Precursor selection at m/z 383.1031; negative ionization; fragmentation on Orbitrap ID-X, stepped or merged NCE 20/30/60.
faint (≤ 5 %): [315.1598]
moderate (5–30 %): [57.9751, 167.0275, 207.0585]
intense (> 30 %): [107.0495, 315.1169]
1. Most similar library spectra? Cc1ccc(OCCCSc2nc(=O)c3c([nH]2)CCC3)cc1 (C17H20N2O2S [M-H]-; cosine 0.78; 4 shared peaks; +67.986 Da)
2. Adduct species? [M+Cl]-
3. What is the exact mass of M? 348.1335
4. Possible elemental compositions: C18H16N6O2 (+0.6 ppm), C9H25ClN6O4S (-2.7 ppm), C13H26ClFO7 (-4.1 ppm); 44 CHNOPSFCl formulas within 5 ppm
5. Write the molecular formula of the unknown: C18H16N6O2
6. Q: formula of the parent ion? C18H16ClN6O2-
7. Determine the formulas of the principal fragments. 107.0495 C7H7O-
8. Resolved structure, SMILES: CC(NC(=O)c1ccccc1)c1nc(-c2ccc3c(c2)nnn3C)no1
